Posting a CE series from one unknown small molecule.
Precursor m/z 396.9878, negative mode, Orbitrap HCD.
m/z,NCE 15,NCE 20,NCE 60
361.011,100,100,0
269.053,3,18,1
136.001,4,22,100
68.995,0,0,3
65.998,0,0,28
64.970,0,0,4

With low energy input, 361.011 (C13H8F3N2O5S-) is the prominent product ion; with high energy input, 136.001 (C4HF3NO-) is.
Q: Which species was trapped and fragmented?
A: [M+Cl]-
Q: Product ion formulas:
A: 361.011 C13H8F3N2O5S-, 136.001 C4HF3NO-, 65.998 C3NO-
Q: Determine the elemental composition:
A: C13H9F3N2O5S
Q: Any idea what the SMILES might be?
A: O=S(=O)(NCc1ccco1)c1ccc(-c2cc(C(F)(F)F)on2)o1
Q: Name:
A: N-[(FURAN-2-YL)METHYL]-5-[5-(TRIFLUOROMETHYL)-1,2-OXAZOL-3-YL]FURAN-2-SULFONAMIDE
